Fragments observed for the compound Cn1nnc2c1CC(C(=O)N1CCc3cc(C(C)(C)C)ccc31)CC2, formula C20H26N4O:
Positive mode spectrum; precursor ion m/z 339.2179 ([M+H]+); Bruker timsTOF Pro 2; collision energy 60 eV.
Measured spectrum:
**S, > 30 %** 136.088 108.082 93.058
**M, 5–30 %** 160.113 120.082 118.066 106.066
